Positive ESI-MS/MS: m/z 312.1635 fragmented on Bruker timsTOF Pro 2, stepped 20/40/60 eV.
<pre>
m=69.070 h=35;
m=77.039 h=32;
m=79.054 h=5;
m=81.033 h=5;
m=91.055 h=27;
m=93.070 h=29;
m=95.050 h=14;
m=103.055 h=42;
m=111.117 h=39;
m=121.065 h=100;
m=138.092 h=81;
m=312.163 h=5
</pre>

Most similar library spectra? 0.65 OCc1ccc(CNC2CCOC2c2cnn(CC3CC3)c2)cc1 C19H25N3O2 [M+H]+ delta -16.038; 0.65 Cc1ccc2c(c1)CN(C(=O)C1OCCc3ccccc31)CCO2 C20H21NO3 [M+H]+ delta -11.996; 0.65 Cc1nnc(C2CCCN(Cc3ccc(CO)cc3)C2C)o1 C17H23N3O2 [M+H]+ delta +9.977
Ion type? [M+H]+
Candidate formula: C16H25NO3S
SMILES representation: CC1(CS(=O)(=O)N2CCCC2c2ccco2)CCCCC1
Known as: 2-(furan-2-yl)-1-[(1-methylcyclohexyl)methanesulfonyl]pyrrolidine
